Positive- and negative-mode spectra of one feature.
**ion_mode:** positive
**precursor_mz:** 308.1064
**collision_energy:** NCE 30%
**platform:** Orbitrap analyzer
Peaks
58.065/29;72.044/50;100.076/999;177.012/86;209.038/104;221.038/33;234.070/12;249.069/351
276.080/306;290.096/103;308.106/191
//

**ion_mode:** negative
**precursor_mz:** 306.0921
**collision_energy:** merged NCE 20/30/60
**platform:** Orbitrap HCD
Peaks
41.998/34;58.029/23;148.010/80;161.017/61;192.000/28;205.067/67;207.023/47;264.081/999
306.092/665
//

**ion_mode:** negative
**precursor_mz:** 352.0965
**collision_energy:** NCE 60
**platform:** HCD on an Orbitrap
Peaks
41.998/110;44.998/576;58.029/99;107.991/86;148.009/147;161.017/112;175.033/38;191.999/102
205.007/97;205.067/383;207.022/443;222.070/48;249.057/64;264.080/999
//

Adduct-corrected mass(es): 307.0991 from 308.1064 as [M+H]+, 307.0994 from 306.0921 as [M-H]-, 307.0983 from 352.0965 as [M+HCOO]-.
{"formula": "C14H17N3O3S", "fragments": "from the [M+H]+ precursor, 290.096 C14H16N3O2S+; 276.080 C13H14N3O2S+; 249.069 C12H13N2O2S+; 209.038 C9H9N2O2S+; 100.076 C5H10NO+", "smiles": "COC(=O)c1cnc(NCCCNC(C)=O)c2ccsc12"}
